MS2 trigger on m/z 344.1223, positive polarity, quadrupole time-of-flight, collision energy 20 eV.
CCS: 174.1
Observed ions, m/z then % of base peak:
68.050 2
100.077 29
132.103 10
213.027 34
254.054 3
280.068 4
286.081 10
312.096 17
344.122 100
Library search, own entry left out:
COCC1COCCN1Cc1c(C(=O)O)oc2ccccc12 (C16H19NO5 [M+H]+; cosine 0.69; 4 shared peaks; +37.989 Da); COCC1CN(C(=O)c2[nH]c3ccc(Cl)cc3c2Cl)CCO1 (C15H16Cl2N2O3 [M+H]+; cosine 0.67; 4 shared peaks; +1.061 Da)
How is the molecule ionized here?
[M+H]+
Candidate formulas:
C15H16F3N3O3 (+1.9 ppm), C12H21Cl2F2N5 (+2.4 ppm), C12H20F3N3O3S (-7.9 ppm), C10H14F5N7O (-8.7 ppm); 71 CHNOPSFCl formulas within 10 ppm
Provide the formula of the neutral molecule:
C15H16F3N3O3
Which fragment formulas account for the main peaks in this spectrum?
312.096 C14H13F3N3O2+, 286.081 C12H11F3N3O2+, 280.068 C13H9F3N3O+, 254.054 C11H7F3N3O+, 213.027 C9H4F3N2O+, 132.103 C6H14NO2+, 100.077 C5H10NO+
Can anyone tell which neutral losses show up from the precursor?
CH4O (methanol) to 312.096
Compound:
3-[(3R,4S)-3,4-dimethoxypyrrolidine-1-carbonyl]-5-(trifluoromethyl)-1H-indazole
Give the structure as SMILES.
COC1CN(C(=O)c2n[nH]c3ccc(C(F)(F)F)cc23)CC1OC
